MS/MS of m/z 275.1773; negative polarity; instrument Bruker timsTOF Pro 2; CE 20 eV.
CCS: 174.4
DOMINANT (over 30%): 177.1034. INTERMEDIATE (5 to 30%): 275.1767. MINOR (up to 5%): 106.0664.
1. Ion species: [M-H]-
2. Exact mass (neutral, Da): 276.1838
3. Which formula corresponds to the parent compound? C16H24N2O2
4. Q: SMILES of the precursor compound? Cc1ccc(NC(=O)CN(C)C(=O)CC(C)(C)C)cc1
5. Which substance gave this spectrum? N,3,3-trimethyl-N-{[(4-methylphenyl)carbamoyl]methyl}butanamide
